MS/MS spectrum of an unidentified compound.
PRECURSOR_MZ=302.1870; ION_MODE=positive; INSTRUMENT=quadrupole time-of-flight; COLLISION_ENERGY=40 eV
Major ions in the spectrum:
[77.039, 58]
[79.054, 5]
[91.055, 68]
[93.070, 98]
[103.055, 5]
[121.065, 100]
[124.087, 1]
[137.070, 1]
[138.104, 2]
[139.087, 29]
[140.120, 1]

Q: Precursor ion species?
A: [M+H]+
Q: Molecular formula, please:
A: C17H23N3O2
Q: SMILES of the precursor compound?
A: Cc1nnc(C2CCCN(Cc3ccc(CO)cc3)C2C)o1
Q: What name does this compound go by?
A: (4-{[(2S,3S)-2-methyl-3-(5-methyl-1,3,4-oxadiazol-2-yl)piperidin-1-yl]methyl}phenyl)methanol
